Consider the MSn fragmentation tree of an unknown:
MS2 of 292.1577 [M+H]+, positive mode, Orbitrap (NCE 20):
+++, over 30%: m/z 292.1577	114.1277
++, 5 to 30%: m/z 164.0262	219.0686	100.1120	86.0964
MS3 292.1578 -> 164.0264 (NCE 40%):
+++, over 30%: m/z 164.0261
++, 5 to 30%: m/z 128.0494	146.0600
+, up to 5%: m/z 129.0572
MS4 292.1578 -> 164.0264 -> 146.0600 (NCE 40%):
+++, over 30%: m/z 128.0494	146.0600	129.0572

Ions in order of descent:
C16H23ClN3+ -(C7H16N2)-> C9H7ClN+
What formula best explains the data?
C16H22ClN3
Write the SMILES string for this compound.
CCN(CC)CCCNc1ccnc2cc(Cl)ccc12
Compound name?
AQ-13 free base
